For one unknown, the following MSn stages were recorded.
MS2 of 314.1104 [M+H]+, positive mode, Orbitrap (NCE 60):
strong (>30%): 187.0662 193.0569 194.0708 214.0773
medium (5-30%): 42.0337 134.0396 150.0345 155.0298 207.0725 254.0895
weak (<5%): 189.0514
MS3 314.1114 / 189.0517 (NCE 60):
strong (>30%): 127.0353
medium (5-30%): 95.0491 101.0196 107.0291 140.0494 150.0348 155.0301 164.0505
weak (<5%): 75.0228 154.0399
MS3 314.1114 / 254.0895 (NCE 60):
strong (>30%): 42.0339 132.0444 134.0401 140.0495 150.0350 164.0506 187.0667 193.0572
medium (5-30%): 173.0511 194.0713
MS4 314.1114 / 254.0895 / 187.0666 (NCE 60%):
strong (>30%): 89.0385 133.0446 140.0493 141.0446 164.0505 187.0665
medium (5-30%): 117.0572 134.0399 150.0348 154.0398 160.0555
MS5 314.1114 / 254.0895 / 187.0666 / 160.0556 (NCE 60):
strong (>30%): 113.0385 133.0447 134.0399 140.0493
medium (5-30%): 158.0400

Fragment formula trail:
C14H15F3N3O2+, minus C5H7N3O gives C9H8F3O+
C14H15F3N3O2+, minus C2H4O2 gives C12H11F3N3+
Q: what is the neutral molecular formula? C14H14F3N3O2. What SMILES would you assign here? COC(C(=O)Nc1cnn(C)c1)c1ccccc1C(F)(F)F.
